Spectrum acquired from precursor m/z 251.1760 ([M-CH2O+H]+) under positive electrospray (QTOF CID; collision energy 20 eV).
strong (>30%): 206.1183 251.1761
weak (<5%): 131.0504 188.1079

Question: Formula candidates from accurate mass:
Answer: C12H25FN2O4 (-2.0 ppm), C15H24N2O3 (+2.1 ppm), C13H26F2N2S (+2.9 ppm), C15H24F4 (-7.6 ppm); 13 CHNOPSFCl formulas within 10 ppm
Question: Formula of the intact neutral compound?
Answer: C15H24N2O3
Question: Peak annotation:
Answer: 206.1183 C12H16NO2+, 188.1079 C12H14NO+
Question: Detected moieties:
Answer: amide, tertiary amine, morpholine, furan
Question: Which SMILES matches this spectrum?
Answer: CCCNC(=O)CN1CCOCC1c1ccc(CC)o1
Question: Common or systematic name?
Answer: 2-[3-(5-ethylfuran-2-yl)morpholin-4-yl]-N-propylacetamide
